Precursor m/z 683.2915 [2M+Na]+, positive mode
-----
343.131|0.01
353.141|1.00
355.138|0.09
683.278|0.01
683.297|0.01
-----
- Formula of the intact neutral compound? C17H22N4OS
- Give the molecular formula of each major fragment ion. 353.141 C17H22N4NaOS+
- Instrument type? Bruker timsTOF Pro 2
- Energy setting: 20/40/60 eV combined
- CCS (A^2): 277.1
